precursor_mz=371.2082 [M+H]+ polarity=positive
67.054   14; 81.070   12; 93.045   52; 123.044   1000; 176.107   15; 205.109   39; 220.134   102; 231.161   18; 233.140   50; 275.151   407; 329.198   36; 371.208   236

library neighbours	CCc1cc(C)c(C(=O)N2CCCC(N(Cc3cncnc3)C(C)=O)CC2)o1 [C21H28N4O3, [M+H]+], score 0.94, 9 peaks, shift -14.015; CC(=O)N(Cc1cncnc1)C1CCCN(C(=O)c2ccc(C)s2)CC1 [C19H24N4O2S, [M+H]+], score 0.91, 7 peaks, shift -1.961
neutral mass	370.2005
candidate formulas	C20H26N4O3 (+1.2 ppm), C19H31ClN2O3 (-3.8 ppm), C12H31ClN8OS (-5.6 ppm), C18H33F3S2 (+9.0 ppm); 57 CHNOPSFCl formulas within 10 ppm
formula	C20H26N4O3
precursor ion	C20H27N4O3+
name	N-[1-(3,5-dimethylfuran-2-carbonyl)azepan-4-yl]-N-[(pyrimidin-5-yl)methyl]acetamide
smiles	CC(=O)N(Cc1cncnc1)C1CCCN(C(=O)c2oc(C)cc2C)CC1
instrument	Bruker timsTOF Pro 2
collision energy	stepped 20/40/60 eV
ccs	189.5
